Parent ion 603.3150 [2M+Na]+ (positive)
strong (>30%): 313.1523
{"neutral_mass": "290.1630", "formula": "C16H22N2O3", "instrument": "Bruker timsTOF Pro 2", "collision_energy": "20 eV", "ccs": "237.8"}
